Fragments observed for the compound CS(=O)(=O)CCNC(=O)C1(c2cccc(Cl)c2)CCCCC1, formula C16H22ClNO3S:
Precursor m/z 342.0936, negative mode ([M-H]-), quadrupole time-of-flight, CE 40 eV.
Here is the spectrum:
SMALL PEAKS [0-5%]	193.0762,193.0832
MID-SIZE PEAKS [5-30%]	63.9635 [O2S-],77.9785 [CH2O2S-]
BIG PEAKS [30-100%]	78.9868 [CH3O2S-],93.0021 [C2H5O2S-]
Ion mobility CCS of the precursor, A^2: 178.7
